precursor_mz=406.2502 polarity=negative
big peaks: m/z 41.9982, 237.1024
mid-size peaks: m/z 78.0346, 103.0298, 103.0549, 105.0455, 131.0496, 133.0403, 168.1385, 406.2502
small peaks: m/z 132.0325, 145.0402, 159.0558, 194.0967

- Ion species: [M-H]-
- Formula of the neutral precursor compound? C25H33N3O2
- Product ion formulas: 237.1024 C15H13N2O-; 168.1385 C10H18NO-; 41.9982 CNO-
- Which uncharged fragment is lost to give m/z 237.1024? C10H19NO
- Structurally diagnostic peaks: 41.9982 = cyanate
- What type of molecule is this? Organic acids and derivatives / Carboxylic acids and derivatives
- Annotated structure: CC(C)C1CCC(C(=O)NC(Cc2ccccc2)C(=O)NCc2cccnc2)CC1
- Known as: trans-N-[(2R)-1-oxo-3-phenyl-1-(pyridin-3-ylmethylamino)propan-2-yl]-4-propan-2-ylcyclohexane-1-carboxamide
- Which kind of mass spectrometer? Orbitrap ID-X, MSn scans merged into one pseudo-MS2
- Energy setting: merged NCE 20/30/40/60
